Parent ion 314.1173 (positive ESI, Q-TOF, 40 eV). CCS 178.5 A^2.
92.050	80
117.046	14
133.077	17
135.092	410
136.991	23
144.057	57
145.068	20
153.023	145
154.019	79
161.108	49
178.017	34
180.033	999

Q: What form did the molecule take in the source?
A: [M+H]+
Q: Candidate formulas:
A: C16H16ClN5 (+1.9 ppm), C11H16FN7OS (-6.7 ppm), C10H21Cl2N5O2 (+8.9 ppm); 47 CHNOPSFCl formulas within 10 ppm
Q: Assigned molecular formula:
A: C16H16ClN5
Q: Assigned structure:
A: Clc1cc(C#N)cnc1N1CCN(c2cc(C)ccn2)CC1
